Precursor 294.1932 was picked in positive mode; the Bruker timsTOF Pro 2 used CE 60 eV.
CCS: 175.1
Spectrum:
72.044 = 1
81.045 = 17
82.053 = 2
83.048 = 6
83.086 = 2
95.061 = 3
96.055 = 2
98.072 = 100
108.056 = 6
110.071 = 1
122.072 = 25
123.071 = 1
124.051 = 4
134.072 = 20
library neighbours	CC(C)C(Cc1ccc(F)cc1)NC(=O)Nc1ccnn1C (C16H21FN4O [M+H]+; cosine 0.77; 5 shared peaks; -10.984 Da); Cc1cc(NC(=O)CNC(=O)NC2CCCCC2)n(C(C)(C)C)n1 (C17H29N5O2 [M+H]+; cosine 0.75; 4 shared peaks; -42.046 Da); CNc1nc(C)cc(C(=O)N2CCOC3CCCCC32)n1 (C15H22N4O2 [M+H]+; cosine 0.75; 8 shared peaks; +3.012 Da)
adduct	[M+H]+
candidate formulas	C14H23N5O2 (+2.6 ppm), C12H28N3O3P (-3.1 ppm), C13H27NO6 (+7.1 ppm), C11H27N5O2S (-8.9 ppm), C9H21F2N9 (-9.8 ppm); 9 CHNOPSFCl formulas within 10 ppm
formula	C14H23N5O2
rdbe	6
smiles	Cn1ccc(NC(=O)CCNC(=O)NC2CCCCC2)n1
name	3-[(cyclohexylcarbamoyl)amino]-N-(1-methyl-1H-pyrazol-3-yl)propanamide
